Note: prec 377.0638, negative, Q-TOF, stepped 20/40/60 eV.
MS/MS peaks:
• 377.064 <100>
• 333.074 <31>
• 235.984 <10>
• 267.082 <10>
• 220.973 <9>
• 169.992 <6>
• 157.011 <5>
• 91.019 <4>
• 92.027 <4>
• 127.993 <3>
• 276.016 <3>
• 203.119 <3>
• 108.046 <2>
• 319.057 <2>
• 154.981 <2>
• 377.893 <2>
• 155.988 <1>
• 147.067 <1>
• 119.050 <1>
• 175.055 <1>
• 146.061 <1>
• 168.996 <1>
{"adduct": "[M-H]-", "candidate_formulas": "C16H16FN4O2PS (-1.3 ppm), C14H22ClF3O2S2 (+2.4 ppm), C14H16F2N2O6S (+3.6 ppm); 172 CHNOPSFCl formulas within 10 ppm", "formula": "C14H16F2N2O6S", "precursor_ion": "C14H15F2N2O6S-", "groups": "carboxylic acid, tertiary amine, sulfonamide, benzene ring, piperidine", "smiles": "O=C(O)CN1CCC(NS(=O)(=O)c2ccc3c(c2)OC(F)(F)O3)CC1", "name": "2-[4-(2,2-difluoro-1,3-dioxaindane-5-sulfonamido)piperidin-1-yl]acetic acid"}
